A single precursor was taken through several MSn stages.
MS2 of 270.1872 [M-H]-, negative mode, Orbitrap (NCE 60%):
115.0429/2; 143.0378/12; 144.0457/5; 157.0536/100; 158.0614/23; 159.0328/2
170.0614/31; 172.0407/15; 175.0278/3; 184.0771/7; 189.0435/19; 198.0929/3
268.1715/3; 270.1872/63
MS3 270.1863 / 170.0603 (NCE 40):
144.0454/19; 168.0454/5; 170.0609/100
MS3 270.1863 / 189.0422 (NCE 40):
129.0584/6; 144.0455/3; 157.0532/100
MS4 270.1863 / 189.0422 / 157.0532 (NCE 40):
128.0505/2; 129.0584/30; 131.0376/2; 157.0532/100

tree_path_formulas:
C18H24NO-, minus C7H16 gives C11H8NO-
{"formula": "C18H25NO", "name": "2-Nonylquinolin-4(1h)-One", "smiles": "CCCCCCCCCc1cc(=O)c2ccccc2[nH]1", "main_family": "Rutaceae"}
